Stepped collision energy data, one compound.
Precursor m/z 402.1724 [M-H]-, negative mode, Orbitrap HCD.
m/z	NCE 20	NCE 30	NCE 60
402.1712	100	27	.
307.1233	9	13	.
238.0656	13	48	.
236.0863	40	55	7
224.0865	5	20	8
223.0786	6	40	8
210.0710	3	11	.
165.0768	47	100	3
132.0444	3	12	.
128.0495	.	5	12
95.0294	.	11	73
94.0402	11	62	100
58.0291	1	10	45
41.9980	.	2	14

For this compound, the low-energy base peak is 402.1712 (C23H21FN5O-) and the high-energy base peak is 94.0402 (C4H4N3-).
Q: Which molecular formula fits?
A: C23H22FN5O
Q: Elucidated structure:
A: N(CC(c1ccc(F)cc1)c1c[nH]c2ccccc12)C(=O)CCNc1ncccn1
